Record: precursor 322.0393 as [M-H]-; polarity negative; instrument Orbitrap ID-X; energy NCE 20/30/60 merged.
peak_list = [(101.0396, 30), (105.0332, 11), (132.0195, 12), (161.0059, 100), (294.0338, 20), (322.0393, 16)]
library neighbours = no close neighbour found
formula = C15H9N5O2S
fragments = 161.0059 C9H5OS-
smiles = n12cccc(NC(=O)c3cc4ccccc4c(=O)s3)c1nnn2
